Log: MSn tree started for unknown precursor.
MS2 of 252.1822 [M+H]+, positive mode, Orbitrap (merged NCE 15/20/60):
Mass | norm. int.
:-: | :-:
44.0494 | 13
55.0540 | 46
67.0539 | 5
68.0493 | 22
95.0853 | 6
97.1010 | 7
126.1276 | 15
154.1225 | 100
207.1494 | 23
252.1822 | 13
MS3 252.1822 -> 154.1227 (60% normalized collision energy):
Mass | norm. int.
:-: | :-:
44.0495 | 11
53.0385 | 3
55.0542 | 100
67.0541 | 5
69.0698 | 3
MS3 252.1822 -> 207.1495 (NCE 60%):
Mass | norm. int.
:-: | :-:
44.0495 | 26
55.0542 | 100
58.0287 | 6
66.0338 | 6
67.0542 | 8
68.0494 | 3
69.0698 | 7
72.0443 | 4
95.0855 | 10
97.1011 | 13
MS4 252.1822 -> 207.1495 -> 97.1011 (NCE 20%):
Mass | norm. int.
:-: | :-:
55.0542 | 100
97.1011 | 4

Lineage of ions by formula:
C12H22N5O+ -(C3H6N4)-> C9H16NO+
Q: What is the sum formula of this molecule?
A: C12H21N5O
Q: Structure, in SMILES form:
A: NCc1cn(CC(=O)NCC2CCCCC2)nn1
